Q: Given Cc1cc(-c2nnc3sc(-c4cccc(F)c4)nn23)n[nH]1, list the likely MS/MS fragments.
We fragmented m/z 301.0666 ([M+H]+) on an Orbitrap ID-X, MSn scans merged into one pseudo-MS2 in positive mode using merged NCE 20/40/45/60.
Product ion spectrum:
40.0182:6 42.0338:6 53.0385:4 54.0338:6 56.0494:3 57.0134:6 67.0290:11[C3H3N2+] 75.0228:3[C6H3+] 81.0446:7[C4H5N2+] 83.0290:11 91.0290:4 108.0555:99 135.0350:6 139.0011:15 242.0835:6 301.0664:100[C13H10FN6S+]
